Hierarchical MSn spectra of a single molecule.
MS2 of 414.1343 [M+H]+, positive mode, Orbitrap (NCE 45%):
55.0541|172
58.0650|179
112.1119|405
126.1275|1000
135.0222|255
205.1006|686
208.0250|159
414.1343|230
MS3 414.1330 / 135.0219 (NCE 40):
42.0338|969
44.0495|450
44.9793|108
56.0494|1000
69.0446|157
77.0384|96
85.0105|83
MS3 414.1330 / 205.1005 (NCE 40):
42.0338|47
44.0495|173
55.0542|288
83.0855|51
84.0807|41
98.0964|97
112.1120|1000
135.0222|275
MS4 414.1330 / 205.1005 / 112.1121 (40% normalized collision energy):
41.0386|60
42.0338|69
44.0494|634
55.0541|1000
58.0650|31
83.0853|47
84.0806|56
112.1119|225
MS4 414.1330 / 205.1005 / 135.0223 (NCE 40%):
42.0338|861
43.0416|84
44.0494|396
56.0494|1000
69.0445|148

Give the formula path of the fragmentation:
C18H28N3O2S3+, minus C15H21NS2 gives C3H7N2O2S+
C18H28N3O2S3+, minus C10H11NS2 gives C8H17N2O2S+, minus CH3NO2S gives C7H14N+
C18H28N3O2S3+, minus C10H11NS2 gives C8H17N2O2S+, minus C5H10 gives C3H7N2O2S+
Q: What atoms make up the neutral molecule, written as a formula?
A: C18H27N3O2S3
Q: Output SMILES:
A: CC(C)c1csc(-c2ccc(S(=O)(=O)NCCN3CCCCC3C)s2)n1
Q: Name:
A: N-[2-(2-METHYLPIPERIDIN-1-YL)ETHYL]-5-[4-(PROPAN-2-YL)-1,3-THIAZOL-2-YL]THIOPHENE-2-SULFONAMIDE
